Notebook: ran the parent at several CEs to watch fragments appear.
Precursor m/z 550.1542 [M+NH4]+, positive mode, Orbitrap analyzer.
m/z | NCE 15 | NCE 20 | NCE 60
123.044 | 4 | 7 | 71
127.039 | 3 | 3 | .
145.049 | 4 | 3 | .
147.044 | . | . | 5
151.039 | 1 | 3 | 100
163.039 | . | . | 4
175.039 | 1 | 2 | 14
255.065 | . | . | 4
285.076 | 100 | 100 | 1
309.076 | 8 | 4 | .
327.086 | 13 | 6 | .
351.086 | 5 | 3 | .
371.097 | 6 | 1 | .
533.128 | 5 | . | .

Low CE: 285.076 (C16H13O5+) most intense. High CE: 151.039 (C8H7O3+) most intense.
Fragments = 327.086 C18H15O6+; 285.076 C16H13O5+; 175.039 C10H7O3+; 151.039 C8H7O3+; 123.044 C7H7O2+
Formula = C25H24O13
Name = (-)-Maackiain-3-O-glucosyl-6''-O-malonate
Smiles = O=C(O)CC(=O)OCC1OC(Oc2ccc3c(c2)OCC2c4cc5c(cc4OC32)OCO5)C(O)C(O)C1O
